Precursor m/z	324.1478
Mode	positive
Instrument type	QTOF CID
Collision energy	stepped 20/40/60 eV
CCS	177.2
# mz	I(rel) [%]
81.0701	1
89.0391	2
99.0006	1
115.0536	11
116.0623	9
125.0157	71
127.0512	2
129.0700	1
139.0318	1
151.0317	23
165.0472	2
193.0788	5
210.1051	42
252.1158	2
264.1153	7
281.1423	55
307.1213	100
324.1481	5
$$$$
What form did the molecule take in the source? [M+H]+
Provide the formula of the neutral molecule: C16H22ClN3O2
What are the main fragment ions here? 307.1213 C16H20ClN2O2+; 281.1423 C15H22ClN2O+; 210.1051 C12H17ClN+; 151.0317 C9H8Cl+; 125.0157 C7H6Cl+
What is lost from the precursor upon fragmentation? H3N (ammonia) to 307.1213, CHNO (isocyanic acid) to 281.1423
Hallmark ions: 125.0157 = chlorobenzyl
RDBE: 7
Structure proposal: NC(=O)NCCC(=O)N1CCCCCC1c1ccc(Cl)cc1
